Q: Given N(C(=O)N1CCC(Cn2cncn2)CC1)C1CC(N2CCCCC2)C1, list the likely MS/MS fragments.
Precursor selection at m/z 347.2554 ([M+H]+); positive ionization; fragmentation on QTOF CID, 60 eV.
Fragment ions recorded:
[70.041,17] [C2H4N3+]
[77.040,8] [C6H5+]
[79.055,37] [C6H7+]
[81.071,42] [C6H9+]
[82.066,10] [C5H8N+]
[84.082,21] [C5H10N+]
[86.097,11] [C5H12N+]
[95.050,7] [C6H7O+]
[98.097,11] [C6H12N+]
[106.066,7] [C7H8N+]
[110.097,6] [C7H12N+]
[112.113,11] [C7H14N+]
[124.076,6] [C7H10NO+]
[138.128,100] [C9H16N+]
[181.134,50] [C10H17N2O+]
[193.109,19] [C9H13N4O+]
